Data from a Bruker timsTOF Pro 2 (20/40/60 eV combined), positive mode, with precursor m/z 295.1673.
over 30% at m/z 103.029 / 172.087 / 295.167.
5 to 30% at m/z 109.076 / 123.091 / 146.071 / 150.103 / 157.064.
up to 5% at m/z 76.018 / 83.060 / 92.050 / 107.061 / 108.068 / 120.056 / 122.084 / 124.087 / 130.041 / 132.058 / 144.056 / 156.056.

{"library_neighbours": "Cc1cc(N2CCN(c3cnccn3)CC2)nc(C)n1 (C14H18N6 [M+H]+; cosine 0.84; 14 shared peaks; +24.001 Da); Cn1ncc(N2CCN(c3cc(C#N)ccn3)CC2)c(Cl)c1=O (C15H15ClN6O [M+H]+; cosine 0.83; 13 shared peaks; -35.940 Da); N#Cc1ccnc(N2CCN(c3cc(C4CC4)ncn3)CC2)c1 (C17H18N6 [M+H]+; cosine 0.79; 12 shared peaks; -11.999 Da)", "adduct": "[M+H]+", "formula": "C16H18N6", "precursor_ion": "C16H19N6+", "smiles": "Cc1cc(N2CCN(c3cc(C#N)ccn3)CC2)nc(C)n1"}
